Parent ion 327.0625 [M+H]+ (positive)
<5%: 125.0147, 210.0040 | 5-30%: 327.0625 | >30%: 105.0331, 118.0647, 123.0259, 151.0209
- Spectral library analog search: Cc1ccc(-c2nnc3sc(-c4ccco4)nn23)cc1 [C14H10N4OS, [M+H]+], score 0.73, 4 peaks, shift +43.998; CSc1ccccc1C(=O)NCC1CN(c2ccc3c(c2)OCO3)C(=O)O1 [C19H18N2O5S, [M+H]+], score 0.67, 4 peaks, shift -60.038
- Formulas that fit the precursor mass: C17H14N2OS2 (+1.4 ppm), C10H15ClF4O5 (+2.5 ppm), C12H6F4N6O (+4.0 ppm), C11H16FO8P (-4.5 ppm), C7H12F5N4O3P (-4.6 ppm); 52 CHNOPSFCl formulas within 5 ppm
- Which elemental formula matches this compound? C17H14N2OS2
- Any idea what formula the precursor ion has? C17H15N2OS2+
- Fragment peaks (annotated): 151.0209 C8H7OS+; 123.0259 C7H7S+; 105.0331 C7H5O+
- Which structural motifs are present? ketone; thioether; benzene ring
- Any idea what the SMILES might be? S(CC(=O)c1ccccc1)c1nc(-c2ccccc2C)ns1
- MS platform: Orbitrap ID-X
- Energy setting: 30% (normalized)
